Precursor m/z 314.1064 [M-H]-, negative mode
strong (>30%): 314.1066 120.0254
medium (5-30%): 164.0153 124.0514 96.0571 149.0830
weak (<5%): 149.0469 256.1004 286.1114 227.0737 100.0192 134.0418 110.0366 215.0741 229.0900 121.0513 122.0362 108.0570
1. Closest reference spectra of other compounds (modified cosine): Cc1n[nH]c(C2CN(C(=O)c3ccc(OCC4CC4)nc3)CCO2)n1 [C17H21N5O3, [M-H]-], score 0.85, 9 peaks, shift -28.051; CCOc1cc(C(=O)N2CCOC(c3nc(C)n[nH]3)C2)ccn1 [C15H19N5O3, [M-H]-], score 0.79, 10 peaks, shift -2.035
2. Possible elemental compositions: C15H14FN5O2 (+1.7 ppm), C12H20F3NO3S (+6.6 ppm), C8H19F2N7S2 (+8.0 ppm), C12H24ClFNO3P (-9.4 ppm), C17H17NO5 (+9.5 ppm); 43 CHNOPSFCl formulas within 10 ppm
3. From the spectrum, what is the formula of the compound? C15H14FN5O2
4. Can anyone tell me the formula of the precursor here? C15H13FN5O2-
5. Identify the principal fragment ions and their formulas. 124.0514 C5H6N3O-, 120.0254 C7H3FN-, 96.0571 C4H6N3-
6. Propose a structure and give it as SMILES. Cc1n[nH]c(C2CN(C(=O)c3cccc(F)c3C#N)CCO2)n1
7. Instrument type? Bruker timsTOF Pro 2
8. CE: 20/40/60 eV combined
9. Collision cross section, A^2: 167.3
